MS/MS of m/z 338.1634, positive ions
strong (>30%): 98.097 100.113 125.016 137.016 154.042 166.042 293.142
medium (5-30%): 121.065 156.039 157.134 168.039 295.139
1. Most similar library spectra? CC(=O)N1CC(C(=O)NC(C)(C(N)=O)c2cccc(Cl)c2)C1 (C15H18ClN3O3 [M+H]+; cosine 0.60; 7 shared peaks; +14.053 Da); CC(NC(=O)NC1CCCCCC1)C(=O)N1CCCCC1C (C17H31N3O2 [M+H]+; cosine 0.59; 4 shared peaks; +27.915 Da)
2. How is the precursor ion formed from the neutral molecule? [M+H]+
3. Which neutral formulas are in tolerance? C17H24ClN3O2 (+1.2 ppm), C15H28FNO2S2 (+4.7 ppm), C15H20F5N3 (-4.8 ppm), C12H24ClF4N3O (+5.1 ppm); 37 CHNOPSFCl formulas within 10 ppm
4. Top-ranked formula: C17H24ClN3O2
5. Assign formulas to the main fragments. 293.142 C16H22ClN2O+; 166.042 C9H9ClN+; 157.134 C8H17N2O+; 154.042 C8H9ClN+; 137.016 C8H6Cl+; 125.016 C7H6Cl+; 100.113 C6H14N+; 98.097 C6H12N+
6. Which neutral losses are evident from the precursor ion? CH3NO (formamide (or NH3 + CO)) to 293.142
7. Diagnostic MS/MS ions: 125.016 = chlorobenzyl
8. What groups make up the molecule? amide; secondary amine; benzene ring; piperidine; aryl chloride
9. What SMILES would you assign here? CC1CCCN(C(=O)CNC(C)(C(N)=O)c2cccc(Cl)c2)C1
10. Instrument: Bruker timsTOF Pro 2
11. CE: 40 eV
12. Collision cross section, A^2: 180.1
